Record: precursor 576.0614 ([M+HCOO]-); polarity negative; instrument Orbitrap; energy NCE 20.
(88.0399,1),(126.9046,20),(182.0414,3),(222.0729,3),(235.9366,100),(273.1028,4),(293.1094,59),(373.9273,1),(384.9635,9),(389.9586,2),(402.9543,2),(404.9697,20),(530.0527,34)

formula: C21H21F3IN3O2
fragments: 126.9046 I-
smiles: O=C(c1ccc(F)c(F)c1Nc1ccc(I)cc1F)N1CC(O)(C2CCCCN2)C1
name: Cobimetinib
